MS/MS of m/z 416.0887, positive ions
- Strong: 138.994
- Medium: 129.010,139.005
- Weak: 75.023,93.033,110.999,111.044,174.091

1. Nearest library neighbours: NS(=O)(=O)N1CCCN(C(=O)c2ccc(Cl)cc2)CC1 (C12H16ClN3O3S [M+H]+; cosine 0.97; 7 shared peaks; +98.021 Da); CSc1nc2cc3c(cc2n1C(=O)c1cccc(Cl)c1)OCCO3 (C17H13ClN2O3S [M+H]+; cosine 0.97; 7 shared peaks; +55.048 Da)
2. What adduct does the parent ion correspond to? [M+H]+
3. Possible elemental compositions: C11H18FN5O9S (+1.2 ppm), C21H18ClNO6 (-2.0 ppm), C10H20ClF2N3O10 (+2.2 ppm); 122 CHNOPSFCl formulas within 5 ppm
4. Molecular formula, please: C21H18ClNO6
5. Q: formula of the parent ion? C21H19ClNO6+
6. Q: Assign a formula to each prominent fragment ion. 174.091 C11H12NO+; 138.994 C7H4ClO+
7. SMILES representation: COc1ccc2c(c1)c(CC(=O)OCC(=O)O)c(C)n2C(=O)c1ccc(Cl)cc1
8. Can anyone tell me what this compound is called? acemetacin
9. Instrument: Orbitrap ID-X
10. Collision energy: NCE 60%
